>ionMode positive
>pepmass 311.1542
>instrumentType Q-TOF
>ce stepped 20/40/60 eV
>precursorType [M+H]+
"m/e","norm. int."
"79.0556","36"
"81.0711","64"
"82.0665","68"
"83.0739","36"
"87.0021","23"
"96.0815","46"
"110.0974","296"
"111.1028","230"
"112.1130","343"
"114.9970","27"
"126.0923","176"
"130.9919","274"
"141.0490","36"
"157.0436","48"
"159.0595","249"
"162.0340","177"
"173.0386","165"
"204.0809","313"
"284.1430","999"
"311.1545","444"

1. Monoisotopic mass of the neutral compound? 310.1463
2. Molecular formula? C14H22N4O2S
3. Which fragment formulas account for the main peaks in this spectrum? 284.1430 C13H22N3O2S+; 204.0809 C7H14N3O2S+; 112.1130 C7H14N+
4. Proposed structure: CC(C)n1cnc(S(=O)(=O)N(C)C2(C#N)CCCCC2)c1
